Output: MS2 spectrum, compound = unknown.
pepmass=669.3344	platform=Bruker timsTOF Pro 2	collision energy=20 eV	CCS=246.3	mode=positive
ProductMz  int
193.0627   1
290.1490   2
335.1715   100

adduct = [2M+H]+
neutral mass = 334.1641
fragments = 335.1715 C16H23N4O4+
formula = C16H22N4O4
rdbe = 8
groups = ester; amide; methoxy; secondary amine; pyridine
smiles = COC(=O)c1cccc(NC(=O)CNC2(C(N)=O)CCCCC2)n1
